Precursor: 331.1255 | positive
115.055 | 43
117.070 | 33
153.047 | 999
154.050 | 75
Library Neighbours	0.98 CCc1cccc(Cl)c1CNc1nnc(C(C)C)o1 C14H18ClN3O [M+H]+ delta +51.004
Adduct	[M+H]+
Candidate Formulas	C12H18N4O7 (+2.0 ppm), C15H23ClN2O2S (+4.1 ppm), C12H19ClN6O3 (-7.6 ppm), C13H22F3O4P (-7.7 ppm), C16H24ClO3P (+9.3 ppm); 66 CHNOPSFCl formulas within 10 ppm
Formula	C15H23ClN2O2S
Fragments	153.047 C9H10Cl+; 117.070 C9H9+; 115.055 C9H7+
Groups	tertiary amine; sulfonamide; benzene ring; pyrrolidine; aryl chloride
Smiles	CCNS(=O)(=O)C1CCN(Cc2c(C)cc(Cl)cc2C)C1
Name	1-[(4-chloro-2,6-dimethylphenyl)methyl]-N-ethylpyrrolidine-3-sulfonamide
Instrument	Bruker timsTOF Pro 2
Collision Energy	40 eV
Ccs	177.2
